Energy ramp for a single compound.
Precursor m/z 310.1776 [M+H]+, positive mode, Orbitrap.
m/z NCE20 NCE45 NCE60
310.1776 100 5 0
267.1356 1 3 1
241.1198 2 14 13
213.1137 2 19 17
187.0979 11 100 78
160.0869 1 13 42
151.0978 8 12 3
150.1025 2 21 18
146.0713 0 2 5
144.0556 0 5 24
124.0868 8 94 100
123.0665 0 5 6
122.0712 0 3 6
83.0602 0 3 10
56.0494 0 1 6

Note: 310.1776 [C16H20N7+] is the top peak at low CE, replaced by 124.0868 [C6H10N3+] once the energy is high.
Fragments: 213.1137 C12H13N4+, 187.0979 C10H11N4+, 151.0978 C7H11N4+, 150.1025 C8H12N3+, 144.0556 C8H6N3+, 124.0868 C6H10N3+
Formula: C16H19N7
Smiles: Cc1nc(N2CCN(c3nccn3C)CC2)c2ccncc2n1
